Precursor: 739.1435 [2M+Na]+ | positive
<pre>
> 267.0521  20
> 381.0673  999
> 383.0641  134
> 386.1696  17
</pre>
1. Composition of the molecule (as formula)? C13H18N4O4S2
2. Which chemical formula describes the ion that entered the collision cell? C26H36N8NaO8S4+
3. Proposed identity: 3-methoxy-N-[2-(methoxymethyl)-5H,6H,7H,8H-[1,2,4]triazolo[1,5-a]pyridin-8-yl]thiophene-2-sulfonamide
4. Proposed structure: COCc1nc2n(n1)CCCC2NS(=O)(=O)c1sccc1OC
5. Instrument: Bruker timsTOF Pro 2
6. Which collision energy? 20/40/60 eV combined
7. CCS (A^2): 246.9
